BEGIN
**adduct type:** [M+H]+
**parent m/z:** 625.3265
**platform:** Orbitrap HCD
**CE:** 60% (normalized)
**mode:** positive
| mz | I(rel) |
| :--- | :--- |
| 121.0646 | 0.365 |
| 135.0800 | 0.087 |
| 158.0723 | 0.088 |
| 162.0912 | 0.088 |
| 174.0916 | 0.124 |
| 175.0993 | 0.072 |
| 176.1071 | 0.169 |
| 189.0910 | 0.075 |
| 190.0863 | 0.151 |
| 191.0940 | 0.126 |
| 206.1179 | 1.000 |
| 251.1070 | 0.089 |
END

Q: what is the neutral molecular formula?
C38H44N2O6
Propose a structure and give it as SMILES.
COc1ccc(CC2c3cc(Oc4cc(CC5c6cc(OC)c(OC)cc6CCN5C)ccc4O)c(OC)cc3CCN2C)cc1
Substance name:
Neferine
